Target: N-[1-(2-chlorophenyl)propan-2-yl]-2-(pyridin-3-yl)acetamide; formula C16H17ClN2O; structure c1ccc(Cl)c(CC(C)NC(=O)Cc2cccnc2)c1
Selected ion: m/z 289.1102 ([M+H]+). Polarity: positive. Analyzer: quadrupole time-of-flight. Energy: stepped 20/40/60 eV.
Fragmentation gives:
# 30-100%
93.057,120.045,289.111
# 5-30%
92.050,125.016,137.071
Ion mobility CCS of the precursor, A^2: 166.2
